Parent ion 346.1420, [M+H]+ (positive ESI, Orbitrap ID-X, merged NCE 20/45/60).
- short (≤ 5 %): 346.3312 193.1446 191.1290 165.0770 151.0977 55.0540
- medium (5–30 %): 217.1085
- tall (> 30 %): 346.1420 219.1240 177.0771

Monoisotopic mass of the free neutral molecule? 345.1356. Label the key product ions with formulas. 219.1240 C11H15N4O+; 217.1085 C11H13N4O+; 177.0771 C8H9N4O+. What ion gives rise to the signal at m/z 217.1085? C11H13N4O+. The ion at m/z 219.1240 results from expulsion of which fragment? C6H6ClN. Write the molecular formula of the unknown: C17H20ClN5O. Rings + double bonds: 10. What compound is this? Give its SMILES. Cc1nc(N2CCCC2)nc(C)c1NC(=O)Nc1ccccc1Cl.
